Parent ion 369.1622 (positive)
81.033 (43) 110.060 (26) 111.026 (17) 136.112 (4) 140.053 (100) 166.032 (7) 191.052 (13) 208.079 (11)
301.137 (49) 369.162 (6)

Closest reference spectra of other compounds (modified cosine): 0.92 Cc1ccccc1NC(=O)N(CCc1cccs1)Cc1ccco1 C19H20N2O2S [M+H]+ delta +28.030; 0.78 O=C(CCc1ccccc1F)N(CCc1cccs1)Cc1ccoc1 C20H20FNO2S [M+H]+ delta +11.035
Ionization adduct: [M+H]+
neutral_monoisotopic_mass: 368.1558
Proposed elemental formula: C21H24N2O2S
Major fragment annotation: 301.137 C17H21N2OS+, 140.053 C7H10NS+, 81.033 C5H5O+
Q: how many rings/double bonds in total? 11
Give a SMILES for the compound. O=C(NCCCc1ccccc1)N(CCc1cccs1)Cc1ccco1
Instrument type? Orbitrap ID-X
Which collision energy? NCE 20
